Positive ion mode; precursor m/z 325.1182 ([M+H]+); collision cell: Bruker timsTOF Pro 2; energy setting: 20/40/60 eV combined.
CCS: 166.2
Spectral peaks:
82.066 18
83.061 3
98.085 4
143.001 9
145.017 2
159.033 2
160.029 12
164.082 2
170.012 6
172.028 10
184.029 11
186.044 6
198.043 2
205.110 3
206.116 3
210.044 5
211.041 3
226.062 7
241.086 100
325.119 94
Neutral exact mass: 324.1102. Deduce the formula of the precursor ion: C13H18ClN6O2+. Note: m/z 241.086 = C10H14ClN4O+. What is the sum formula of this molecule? C13H17ClN6O2. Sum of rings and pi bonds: 8. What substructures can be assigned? methoxy, tertiary amine, piperazine, pyrimidine, aryl chloride. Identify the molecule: 5-chloro-2-methoxy-4-[4-methyl-3-(3-methyl-1,2,4-oxadiazol-5-yl)piperazin-1-yl]pyrimidine. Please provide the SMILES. COc1ncc(Cl)c(N2CCN(C)C(c3nc(C)no3)C2)n1.
